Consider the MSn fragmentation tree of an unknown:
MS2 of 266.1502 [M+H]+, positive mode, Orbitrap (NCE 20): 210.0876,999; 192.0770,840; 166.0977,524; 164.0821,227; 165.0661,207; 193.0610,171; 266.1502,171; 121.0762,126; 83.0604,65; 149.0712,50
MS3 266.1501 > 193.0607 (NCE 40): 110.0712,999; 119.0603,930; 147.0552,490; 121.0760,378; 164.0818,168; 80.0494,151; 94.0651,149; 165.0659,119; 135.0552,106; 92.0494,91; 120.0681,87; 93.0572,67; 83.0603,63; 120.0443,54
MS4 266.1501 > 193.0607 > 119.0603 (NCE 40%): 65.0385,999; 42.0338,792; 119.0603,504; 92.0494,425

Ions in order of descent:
C13H20N3O3+ -(C4H11N)-> C9H9N2O3+ -(C2H2O3)-> C7H7N2+
FORMULA: C13H19N3O3
SMILES: Cn1cc(C2C(C(=O)O)CC(=O)N2C(C)(C)C)cn1
